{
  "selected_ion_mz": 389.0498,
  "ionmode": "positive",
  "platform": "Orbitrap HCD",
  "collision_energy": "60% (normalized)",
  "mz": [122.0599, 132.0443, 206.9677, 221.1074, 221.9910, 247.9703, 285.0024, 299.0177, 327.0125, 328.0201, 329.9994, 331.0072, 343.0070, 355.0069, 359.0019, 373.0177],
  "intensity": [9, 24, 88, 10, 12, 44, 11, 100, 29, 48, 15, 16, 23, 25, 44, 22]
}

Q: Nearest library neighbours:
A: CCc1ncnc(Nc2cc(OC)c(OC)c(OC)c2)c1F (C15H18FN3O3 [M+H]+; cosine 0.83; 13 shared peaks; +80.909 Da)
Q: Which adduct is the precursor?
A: [M+H]+
Q: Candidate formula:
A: C18H17BrN2O3
Q: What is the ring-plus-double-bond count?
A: 11
Q: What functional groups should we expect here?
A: methoxy; aniline nitrogen; benzene ring; pyridine; aryl bromide
Q: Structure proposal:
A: COc1cc(Nc2ccnc3ccc(Br)cc23)cc(OC)c1OC
Q: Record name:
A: SGC-GAK-1
